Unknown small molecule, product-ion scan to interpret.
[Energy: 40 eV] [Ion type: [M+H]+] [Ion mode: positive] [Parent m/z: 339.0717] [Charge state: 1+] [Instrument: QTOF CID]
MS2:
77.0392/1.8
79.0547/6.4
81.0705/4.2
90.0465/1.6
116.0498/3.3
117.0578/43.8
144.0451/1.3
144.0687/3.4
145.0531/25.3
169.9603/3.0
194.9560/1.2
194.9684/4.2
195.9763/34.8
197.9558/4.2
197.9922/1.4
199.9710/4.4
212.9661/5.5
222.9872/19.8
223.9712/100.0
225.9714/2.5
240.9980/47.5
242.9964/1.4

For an [M+H]+ ion, the uncharged species has mass 339.0717 - 1.0073 = 338.0644 Da.
The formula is C15H19BrN2O2 (+4.2 ppm, RDBE 7).
Subformula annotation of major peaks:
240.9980 C9H10BrN2O+, loss of C6H10O
223.9712 C9H7BrNO+, loss of C6H13NO
195.9763 C8H7BrN+, loss of C7H13NO2
145.0531 C9H7NO+, loss of C6H13BrNO
117.0578 C8H7N+, loss of C7H13BrNO2
Assigned: 5-bromo-N-(1-cyclobutyl-2-hydroxyethyl)-2-cyclopropylpyridine-3-carboxamide / C15H19BrN2O2 / O=C(NC(CO)C1CCC1)c1cc(Br)cnc1C1CC1
